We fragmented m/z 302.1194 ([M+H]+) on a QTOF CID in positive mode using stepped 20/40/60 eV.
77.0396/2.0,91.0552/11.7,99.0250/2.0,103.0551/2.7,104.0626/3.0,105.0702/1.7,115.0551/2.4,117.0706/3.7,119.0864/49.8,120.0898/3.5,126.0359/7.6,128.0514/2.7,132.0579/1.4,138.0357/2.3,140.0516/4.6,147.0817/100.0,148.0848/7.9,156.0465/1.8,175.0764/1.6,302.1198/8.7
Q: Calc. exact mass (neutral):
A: 301.1114
Q: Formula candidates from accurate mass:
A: C17H16FNO3 (+2.3 ppm), C10H24NO5PS (+2.8 ppm), C15H13F2N5 (-5.9 ppm), C12H16F5NO2 (+6.7 ppm), C12H25ClFNS2 (+6.7 ppm); 39 CHNOPSFCl formulas within 10 ppm
Q: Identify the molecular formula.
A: C17H16FNO3
Q: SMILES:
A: Cc1cc2c(cc1C)C(C(=O)Nc1ccc(O)cc1F)CO2
